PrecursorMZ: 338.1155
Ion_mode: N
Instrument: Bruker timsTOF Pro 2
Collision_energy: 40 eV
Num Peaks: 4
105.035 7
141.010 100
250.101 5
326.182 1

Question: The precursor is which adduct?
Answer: [M-H]-
Question: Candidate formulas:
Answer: C19H13N7 (-1.4 ppm), C17H22ClNO4 (-2.8 ppm), C13H17F4N3O3 (+6.4 ppm), C13H15F2N7O2 (-8.1 ppm), C23H17NO2 (-9.3 ppm); 61 CHNOPSFCl formulas within 10 ppm
Question: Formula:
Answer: C17H22ClNO4
Question: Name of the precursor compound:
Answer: rac-2-(4-chloro-2-methylphenoxy)-N-{[(1R,2S,4R,5S,6R)-5,6-dihydroxybicyclo[2.2.1]heptan-2-yl]methyl}acetamide
Question: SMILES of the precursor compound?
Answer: Cc1cc(Cl)ccc1OCC(=O)NCC1CC2CC1C(O)C2O
